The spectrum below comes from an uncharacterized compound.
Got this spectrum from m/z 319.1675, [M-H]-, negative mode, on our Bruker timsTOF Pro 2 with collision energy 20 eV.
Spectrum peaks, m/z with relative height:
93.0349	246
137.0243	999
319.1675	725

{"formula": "C17H24N2O4", "smiles": "CCCN1CCCC1C(=O)NCCOc1ccc(C(=O)O)cc1", "name": "4-{2-[(1-propylpyrrolidin-2-yl)formamido]ethoxy}benzoic acid"}
